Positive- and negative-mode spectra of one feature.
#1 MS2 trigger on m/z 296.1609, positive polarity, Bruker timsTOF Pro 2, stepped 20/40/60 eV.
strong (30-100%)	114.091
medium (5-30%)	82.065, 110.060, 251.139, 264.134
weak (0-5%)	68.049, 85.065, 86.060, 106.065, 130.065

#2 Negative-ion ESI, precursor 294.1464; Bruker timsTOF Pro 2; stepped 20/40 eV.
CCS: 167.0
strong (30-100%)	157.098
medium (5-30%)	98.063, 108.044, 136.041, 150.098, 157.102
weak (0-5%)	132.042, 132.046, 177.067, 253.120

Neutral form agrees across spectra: 295.1536 from 296.1609 as [M+H]+; 295.1537 from 294.1464 as [M-H]-.
FORMULA	C14H21N3O4
FRAGMENTS	from the [M+H]+ precursor, 264.134 C13H18N3O3+, 251.139 C13H19N2O3+, 114.091 C6H12NO+, 110.060 C6H8NO+, 82.065 C5H8N+
SMILES	COCC1(C(N)=O)CCCN1C(=O)Cc1c(C)noc1C
